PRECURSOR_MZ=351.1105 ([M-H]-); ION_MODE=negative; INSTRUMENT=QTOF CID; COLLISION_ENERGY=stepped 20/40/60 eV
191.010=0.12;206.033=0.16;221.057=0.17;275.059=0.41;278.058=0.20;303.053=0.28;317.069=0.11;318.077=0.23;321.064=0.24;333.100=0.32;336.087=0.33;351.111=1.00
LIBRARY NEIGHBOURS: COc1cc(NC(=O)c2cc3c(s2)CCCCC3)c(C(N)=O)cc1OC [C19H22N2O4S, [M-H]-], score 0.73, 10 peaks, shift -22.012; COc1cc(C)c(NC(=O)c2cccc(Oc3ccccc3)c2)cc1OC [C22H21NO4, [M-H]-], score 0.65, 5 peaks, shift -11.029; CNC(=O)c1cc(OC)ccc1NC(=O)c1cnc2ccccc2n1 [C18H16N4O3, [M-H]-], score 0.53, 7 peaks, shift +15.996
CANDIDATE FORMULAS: C12H21ClF4N2O3 (+0.3 ppm), C18H16N4O4 (+1.8 ppm), C12H18F2N4O6 (-4.7 ppm); 91 CHNOPSFCl formulas within 10 ppm
FORMULA: C18H16N4O4
GROUPS: amide; methoxy; benzene ring
SMILES: COc1cc(NC(=O)c2cnc3ccccc3n2)c(C(N)=O)cc1OC
